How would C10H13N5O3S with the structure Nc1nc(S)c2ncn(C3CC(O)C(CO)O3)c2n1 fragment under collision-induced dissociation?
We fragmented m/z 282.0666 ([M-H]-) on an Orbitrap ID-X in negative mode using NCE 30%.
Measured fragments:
- (59.014, 3) (C2H3O2-)
- (132.031, 8) (C5H2N5-)
- (166.019, 100) (C5H4N5S-)
- (192.035, 9) (C7H6N5S-)
- (248.078, 7) (C10H10N5O3-)
- (282.065, 30) (C10H12N5O3S-)
